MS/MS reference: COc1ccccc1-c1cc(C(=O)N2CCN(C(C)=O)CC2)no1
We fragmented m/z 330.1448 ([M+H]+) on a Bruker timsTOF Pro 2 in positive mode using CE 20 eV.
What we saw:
113.0713 / 653 C5H9N2O+
155.0823 / 184 C7H11N2O2+
245.0927 / 77 C13H13N2O3+
288.1349 / 1000 C15H18N3O3+
330.1458 / 195 C17H20N3O4+
